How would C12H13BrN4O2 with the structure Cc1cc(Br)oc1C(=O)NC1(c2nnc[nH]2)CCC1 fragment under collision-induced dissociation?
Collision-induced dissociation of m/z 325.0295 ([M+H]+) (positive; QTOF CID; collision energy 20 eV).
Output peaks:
(122.0718 999) <C6H8N3+>;(186.9391 89) <C6H4BrO2+>;(203.9661 58) <C6H7BrNO2+>;(255.9973 42) <C10H11BrNO2+>;(325.0304 213) <C12H14BrN4O2+>
